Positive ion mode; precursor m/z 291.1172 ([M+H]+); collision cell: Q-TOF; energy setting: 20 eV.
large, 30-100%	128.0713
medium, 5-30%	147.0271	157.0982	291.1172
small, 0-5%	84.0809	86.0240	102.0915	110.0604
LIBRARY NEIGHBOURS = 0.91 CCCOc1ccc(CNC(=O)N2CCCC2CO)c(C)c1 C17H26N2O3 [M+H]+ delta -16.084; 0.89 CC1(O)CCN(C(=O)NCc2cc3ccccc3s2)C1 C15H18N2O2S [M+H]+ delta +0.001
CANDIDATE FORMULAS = C10H21F3N2S2 (+0.3 ppm), C15H18N2O2S (+3.5 ppm), C9H18ClF3N4O (-7.6 ppm), C12H14N6O3 (-9.7 ppm); 40 CHNOPSFCl formulas within 10 ppm
FORMULA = C15H18N2O2S
FRAGMENTS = 157.0982 C7H13N2O2+; 147.0271 C9H7S+; 128.0713 C6H10NO2+
SMILES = OC1CC(C)N(C(=O)NCc2cc3ccccc3s2)C1
